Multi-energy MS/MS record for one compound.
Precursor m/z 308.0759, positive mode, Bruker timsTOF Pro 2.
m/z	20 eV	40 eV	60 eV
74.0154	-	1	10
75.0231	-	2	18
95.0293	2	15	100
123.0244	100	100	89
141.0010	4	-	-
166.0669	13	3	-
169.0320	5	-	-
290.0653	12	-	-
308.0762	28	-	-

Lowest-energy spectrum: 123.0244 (C7H4FO+) on top. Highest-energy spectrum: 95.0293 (C6H4F+) on top.
- Adduct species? [M+H]+
- What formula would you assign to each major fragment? 290.0653 C15H13FNO2S+, 166.0669 C9H9FNO+, 123.0244 C7H4FO+, 95.0293 C6H4F+, 75.0231 C6H3+
- Empirical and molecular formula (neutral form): C15H14FNO3S
- Structure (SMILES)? O=C(NCCS(=O)(=O)c1ccccc1)c1ccccc1F
